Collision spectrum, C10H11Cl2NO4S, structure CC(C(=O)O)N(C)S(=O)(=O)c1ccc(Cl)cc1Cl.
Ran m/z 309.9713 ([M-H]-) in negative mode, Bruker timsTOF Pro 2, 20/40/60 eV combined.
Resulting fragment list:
# Peak m/z | Relative (%)
100.0402 | 17
144.9613 | 58
173.9548 | 4
208.9234 | 100
237.9500 | 64
309.9703 | 6
CCS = 226.8
